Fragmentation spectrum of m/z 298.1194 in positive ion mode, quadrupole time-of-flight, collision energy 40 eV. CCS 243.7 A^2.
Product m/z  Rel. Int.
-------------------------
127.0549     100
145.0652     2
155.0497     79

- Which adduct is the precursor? [M+H]+
- Formula: C16H15N3O3
- Best-matching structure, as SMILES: O=C(NCCN1C(=O)CNC1=O)c1ccc2ccccc2c1
